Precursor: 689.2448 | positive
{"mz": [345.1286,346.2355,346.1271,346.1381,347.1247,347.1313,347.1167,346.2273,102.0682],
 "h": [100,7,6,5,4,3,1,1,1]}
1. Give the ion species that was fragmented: [2M+H]+
2. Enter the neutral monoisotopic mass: 344.1195
3. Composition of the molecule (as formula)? C18H20N2O3S
4. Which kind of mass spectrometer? Bruker timsTOF Pro 2
5. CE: 20 eV
6. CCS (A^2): 268.9
